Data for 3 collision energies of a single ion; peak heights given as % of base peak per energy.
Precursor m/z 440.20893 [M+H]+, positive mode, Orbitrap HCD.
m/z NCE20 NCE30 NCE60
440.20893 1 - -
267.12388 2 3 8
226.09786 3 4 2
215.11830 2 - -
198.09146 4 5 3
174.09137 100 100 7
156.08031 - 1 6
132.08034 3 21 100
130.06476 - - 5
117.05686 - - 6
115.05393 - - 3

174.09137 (C11H12NO+) dominates at low energy and 132.08034 (C9H10N+) at high energy.
- Give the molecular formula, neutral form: C26H25N5O2
- Structural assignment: CC(=O)N1CCC(NC(=O)c2cc(-c3ccccc3)nc3c2c(C)nn3C)c2ccccc21
